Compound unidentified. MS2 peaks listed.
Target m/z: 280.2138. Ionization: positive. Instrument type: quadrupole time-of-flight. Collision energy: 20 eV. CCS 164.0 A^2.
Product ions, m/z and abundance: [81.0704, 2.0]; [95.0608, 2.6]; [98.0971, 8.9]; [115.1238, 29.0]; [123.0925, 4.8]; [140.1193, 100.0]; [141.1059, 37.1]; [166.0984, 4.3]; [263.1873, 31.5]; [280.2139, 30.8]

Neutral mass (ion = [M+H]+): 280.2138 - 1.0073 = 279.2065 Da.
Of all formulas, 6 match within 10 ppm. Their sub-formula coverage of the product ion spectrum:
C11H26FN5O2 -1.9 ppm, 32%
C14H25N5O +2.2 ppm, 83%
C12H30N3O2P -3.7 ppm, 32%
C11H29N5OS -9.9 ppm, 17%
Fragments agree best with C14H25N5O, which has 5 rings plus double bonds and a +2.2 ppm error.
Observed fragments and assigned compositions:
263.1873 C14H23N4O+, loss of ammonia (H3N)
140.1193 C7H14N3+, loss of C7H12N2O
123.0925 C7H11N2+, loss of C7H15N3O
115.1238 C6H15N2+, loss of C8H11N3O
98.0971 C6H12N+, loss of C8H14N4O
Hence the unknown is Cc1[nH]ncc1CCCNC(=O)NC1CCCC1CN, corresponding to C14H25N5O.
